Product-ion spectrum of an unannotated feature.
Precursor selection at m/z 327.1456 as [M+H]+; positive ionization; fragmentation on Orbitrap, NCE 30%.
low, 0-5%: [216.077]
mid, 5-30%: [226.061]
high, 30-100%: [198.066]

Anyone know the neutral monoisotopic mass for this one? 326.1379. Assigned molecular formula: C17H18N4O3. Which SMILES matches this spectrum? O=C(Cn1c(-c2nnco2)cc2ccccc21)NCC1CCCO1.
